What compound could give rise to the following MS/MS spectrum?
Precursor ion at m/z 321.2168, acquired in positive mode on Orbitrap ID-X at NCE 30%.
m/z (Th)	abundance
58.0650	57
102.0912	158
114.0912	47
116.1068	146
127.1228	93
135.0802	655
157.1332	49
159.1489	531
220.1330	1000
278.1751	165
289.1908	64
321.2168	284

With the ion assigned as [M+H]+, the free molecule has mass 321.2168 - 1.0073 = 320.2095.
Entry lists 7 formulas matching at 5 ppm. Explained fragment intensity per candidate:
C13H29ClN6O +1.2 ppm, 70%
C18H28N2O3 -1.5 ppm, 100%
C12H29N6O2P +1.8 ppm, 70%
C11H25FN8O2 +3.4 ppm, 70%
C11H28N8OS -3.6 ppm, 78%
Record: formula C18H28N2O3; mass accuracy -1.5 ppm; RDBE 6; chosen by fragment support.
Product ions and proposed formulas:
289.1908 C17H25N2O2+, loss of methanol (CH4O)
278.1751 C16H24NO3+, loss of C2H5N
220.1330 C13H18NO2+, loss of C5H11NO
159.1489 C8H19N2O+, loss of C10H10O2
135.0802 C9H11O+, loss of C9H18N2O2
127.1228 C7H15N2+, loss of C11H14O3
116.1068 C6H14NO+, loss of C12H15NO2
102.0912 C5H12NO+, loss of C13H17NO2
58.0650 C3H8N+, loss of C15H21NO3
With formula C18H28N2O3, the structure that explains the spectrum is COCCN1CCCN(C(=O)C(C)c2cccc(OC)c2)CC1.
